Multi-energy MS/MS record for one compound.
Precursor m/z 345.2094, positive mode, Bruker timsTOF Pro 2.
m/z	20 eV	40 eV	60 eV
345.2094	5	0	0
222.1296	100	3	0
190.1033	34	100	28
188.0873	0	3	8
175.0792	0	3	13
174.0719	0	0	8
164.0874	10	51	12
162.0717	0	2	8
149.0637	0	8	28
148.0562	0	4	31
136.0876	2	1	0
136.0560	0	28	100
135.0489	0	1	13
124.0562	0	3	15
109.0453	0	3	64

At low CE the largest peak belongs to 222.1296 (C13H17FNO+); by high CE, 136.0560 (C8H7FN+) is largest.
{"adduct": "[M+H]+", "fragments": "222.1296 C13H17FNO+, 190.1033 C12H13FN+, 175.0792 C11H10FN+, 164.0874 C10H11FN+, 149.0637 C9H8FN+, 148.0562 C9H7FN+, 136.0560 C8H7FN+, 135.0489 C8H6FN+", "formula": "C19H25FN4O", "smiles": "COC1CCN(c2ccc(F)cc2CN(C)c2nccc(C)n2)CC1"}
